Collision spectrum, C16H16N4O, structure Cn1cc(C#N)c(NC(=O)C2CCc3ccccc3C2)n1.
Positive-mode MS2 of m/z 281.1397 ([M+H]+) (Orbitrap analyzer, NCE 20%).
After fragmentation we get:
123.066 100 C5H7N4+
131.085 46 C10H11+
135.066 3 C6H7N4+
263.129 7 C16H15N4+
281.140 80 C16H17N4O+
